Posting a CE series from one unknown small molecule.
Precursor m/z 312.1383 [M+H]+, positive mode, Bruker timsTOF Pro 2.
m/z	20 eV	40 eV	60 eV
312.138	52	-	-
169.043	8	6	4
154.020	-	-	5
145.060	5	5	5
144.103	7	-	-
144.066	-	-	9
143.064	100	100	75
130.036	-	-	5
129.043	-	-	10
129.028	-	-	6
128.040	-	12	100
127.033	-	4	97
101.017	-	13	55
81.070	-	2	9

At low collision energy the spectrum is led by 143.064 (C6H11N2S+); at high energy, 128.040 (C5H8N2S+) takes over.
Formula	C14H21N3O3S
Smiles	CC(C)c1cnc(NC(=O)NC2CCC(C(=O)O)CC2)s1
